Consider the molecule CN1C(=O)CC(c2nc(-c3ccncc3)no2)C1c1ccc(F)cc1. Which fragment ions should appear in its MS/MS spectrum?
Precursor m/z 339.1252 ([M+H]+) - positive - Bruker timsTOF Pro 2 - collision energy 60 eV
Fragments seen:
STRONG: 121.040
MEDIUM: 79.042 / 105.045 / 174.067
WEAK: 120.056
CCS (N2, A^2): 192.4
